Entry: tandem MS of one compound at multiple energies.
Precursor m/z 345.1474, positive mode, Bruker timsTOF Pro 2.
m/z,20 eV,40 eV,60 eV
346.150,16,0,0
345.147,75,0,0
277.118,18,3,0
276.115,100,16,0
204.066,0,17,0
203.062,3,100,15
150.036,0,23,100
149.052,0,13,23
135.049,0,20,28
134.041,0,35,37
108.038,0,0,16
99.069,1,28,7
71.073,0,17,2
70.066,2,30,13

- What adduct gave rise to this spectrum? [M+H]+
- Assign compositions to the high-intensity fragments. 276.115 C14H15FN3O2+; 203.062 C11H8FN2O+; 149.052 C8H6FN2+; 108.038 C7H5F+; 71.073 C4H9N+; 70.066 C4H8N+
- What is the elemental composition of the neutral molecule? C16H17FN6O2
- SMILES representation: CC1CNCC(c2nc(-c3ccc(Cn4cncn4)c(F)c3)no2)O1
- Assigned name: (2R,6R)-2-(3-{3-fluoro-4-[(1H-1,2,4-triazol-1-yl)methyl]phenyl}-1,2,4-oxadiazol-5-yl)-6-methylmorpholine
